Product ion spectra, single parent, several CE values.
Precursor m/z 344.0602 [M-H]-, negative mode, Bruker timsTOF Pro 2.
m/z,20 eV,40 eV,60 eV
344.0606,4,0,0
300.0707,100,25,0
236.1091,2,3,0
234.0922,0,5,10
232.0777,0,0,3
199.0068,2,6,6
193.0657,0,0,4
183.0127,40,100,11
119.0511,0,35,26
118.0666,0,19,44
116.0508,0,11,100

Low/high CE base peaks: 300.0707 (C16H14NO3S-) / 116.0508 (C8H6N-).
fragments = 300.0707 C16H14NO3S-; 183.0127 C8H7O3S-; 119.0511 C8H7O-; 118.0666 C8H8N-; 116.0508 C8H6N-
formula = C17H15NO5S
smiles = c12ccc(S(=O)(=O)N3CCc4cccc(C(=O)O)c43)cc1CCO2
